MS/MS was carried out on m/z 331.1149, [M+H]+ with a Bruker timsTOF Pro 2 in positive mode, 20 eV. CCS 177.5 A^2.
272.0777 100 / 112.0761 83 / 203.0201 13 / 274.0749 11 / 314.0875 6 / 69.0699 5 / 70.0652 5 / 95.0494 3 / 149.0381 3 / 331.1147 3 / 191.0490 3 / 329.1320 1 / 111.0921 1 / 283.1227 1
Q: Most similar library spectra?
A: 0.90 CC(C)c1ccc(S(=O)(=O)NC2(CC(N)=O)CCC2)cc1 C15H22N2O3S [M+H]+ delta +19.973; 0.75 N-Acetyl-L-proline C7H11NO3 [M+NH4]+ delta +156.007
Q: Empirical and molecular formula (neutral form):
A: C14H22N2O3S2
Q: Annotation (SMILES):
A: CC(C)(C)c1ccc(S(=O)(=O)NC2(CC(N)=O)CCC2)s1
